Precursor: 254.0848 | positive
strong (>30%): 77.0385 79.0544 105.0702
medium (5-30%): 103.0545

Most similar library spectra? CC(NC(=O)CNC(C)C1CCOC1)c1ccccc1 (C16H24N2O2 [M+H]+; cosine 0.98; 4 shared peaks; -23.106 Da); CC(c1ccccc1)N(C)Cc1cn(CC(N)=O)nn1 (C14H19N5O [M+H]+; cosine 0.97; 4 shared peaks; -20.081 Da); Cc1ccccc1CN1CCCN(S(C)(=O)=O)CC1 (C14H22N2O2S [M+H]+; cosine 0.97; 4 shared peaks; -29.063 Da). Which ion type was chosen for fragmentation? [M+H-H2O]+. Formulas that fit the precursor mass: C12H17NO4S (+1.0 ppm), C15H14ClN3 (+1.7 ppm), C9H18FNO5S (-3.3 ppm), C9H15F2NO6 (+5.0 ppm), C10H14FN5OS (-8.2 ppm); 25 CHNOPSFCl formulas within 10 ppm. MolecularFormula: C12H17NO4S. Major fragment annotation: 105.0702 C8H9+; 103.0545 C8H7+; 77.0385 C6H5+. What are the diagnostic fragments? 77.0385 = phenyl. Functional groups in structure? carboxylic acid, sulfonamide, benzene ring. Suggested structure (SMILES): Cc1ccc(C)c(S(=O)(=O)NCCCC(=O)O)c1. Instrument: Bruker timsTOF Pro 2. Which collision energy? 40 eV. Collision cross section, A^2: 154.4.
